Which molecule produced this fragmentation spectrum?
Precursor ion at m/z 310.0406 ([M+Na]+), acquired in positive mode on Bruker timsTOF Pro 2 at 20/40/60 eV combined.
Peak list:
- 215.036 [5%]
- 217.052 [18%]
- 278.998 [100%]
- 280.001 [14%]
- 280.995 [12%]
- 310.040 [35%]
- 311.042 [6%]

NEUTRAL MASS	287.0511
PRECURSOR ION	C9H13N5NaO2S2+
FRAGMENTS	278.998 C8H8N4NaO2S2+; 217.052 C8H10N4NaS+; 215.036 C8H8N4NaS+
NEUTRAL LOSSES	CH5N (methylamine) to 278.998
FORMULA	C9H13N5O2S2
RDBE	6
GROUPS	sulfonamide, pyrazole, thiazole
SMILES	CNS(=O)(=O)NCc1csc(-c2ccn(C)n2)n1
